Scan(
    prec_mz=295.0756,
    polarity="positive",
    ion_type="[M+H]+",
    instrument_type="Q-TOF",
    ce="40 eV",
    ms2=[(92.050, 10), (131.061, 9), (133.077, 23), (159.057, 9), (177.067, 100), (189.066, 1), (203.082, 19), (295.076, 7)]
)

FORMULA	C13H14N2O4S
PRECURSOR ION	C13H15N2O4S+
NAME	1-(1,1-dioxo-1lambda6-thiolan-3-yl)-2-methyl-1H-1,3-benzodiazole-5-carboxylic acid
SMILES	O=S1(=O)CCC(n2c(C)nc3cc(C(=O)O)ccc32)C1
